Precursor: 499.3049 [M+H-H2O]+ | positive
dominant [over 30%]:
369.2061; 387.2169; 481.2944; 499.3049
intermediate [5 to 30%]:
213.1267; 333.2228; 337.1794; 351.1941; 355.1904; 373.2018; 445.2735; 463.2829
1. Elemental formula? C30H44O7
2. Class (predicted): Prenol lipids
3. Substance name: Ganoderic acid B
4. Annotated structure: CC(CC(=O)CC(C)C1CC(=O)C2(C)C3=C(C(=O)CC12C)C1(C)CCC(O)C(C)(C)C1CC3O)C(=O)O
5. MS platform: Orbitrap ID-X
6. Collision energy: NCE 20
